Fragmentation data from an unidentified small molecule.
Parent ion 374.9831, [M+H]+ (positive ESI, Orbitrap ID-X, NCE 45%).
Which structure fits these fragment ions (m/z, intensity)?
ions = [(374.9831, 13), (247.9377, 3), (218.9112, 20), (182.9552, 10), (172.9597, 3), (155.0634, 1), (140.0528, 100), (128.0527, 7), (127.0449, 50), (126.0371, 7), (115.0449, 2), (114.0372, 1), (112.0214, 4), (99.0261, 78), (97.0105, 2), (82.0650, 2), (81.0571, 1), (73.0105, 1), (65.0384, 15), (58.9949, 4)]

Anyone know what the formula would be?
C13H15BrN2O2S2
Connectivity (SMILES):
c1(C)nc(C)sc1CCNS(=O)(=O)c1ccc(Br)cc1
